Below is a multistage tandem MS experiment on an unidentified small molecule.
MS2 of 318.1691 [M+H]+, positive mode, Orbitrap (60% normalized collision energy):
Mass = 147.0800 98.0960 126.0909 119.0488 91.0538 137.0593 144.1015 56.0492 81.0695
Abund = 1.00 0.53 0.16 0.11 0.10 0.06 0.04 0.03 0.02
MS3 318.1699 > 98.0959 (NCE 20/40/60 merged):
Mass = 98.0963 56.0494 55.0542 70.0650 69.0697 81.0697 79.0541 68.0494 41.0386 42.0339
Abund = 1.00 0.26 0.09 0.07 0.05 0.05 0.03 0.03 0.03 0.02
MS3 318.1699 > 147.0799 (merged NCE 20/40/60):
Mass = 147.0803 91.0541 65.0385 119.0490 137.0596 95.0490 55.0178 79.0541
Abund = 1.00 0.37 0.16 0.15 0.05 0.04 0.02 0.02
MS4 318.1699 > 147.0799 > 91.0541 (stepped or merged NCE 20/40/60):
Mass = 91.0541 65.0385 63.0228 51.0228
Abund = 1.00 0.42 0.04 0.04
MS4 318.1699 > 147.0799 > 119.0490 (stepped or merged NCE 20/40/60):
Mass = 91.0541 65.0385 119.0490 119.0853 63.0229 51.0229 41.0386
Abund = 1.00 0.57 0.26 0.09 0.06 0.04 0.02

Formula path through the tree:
C18H24NO4+ -(C12H12O4)-> C6H12N+
C18H24NO4+ -(C8H13NO3)-> C10H11O+ -(C3H4O)-> C7H7+
C18H24NO4+ -(C8H13NO3)-> C10H11O+ -(C2H4)-> C8H7O+
Question: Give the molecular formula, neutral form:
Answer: C18H23NO4
Question: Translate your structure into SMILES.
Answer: CC1CC(C(=O)O)CN(C(=O)Cc2ccc3c(c2)CCCO3)C1
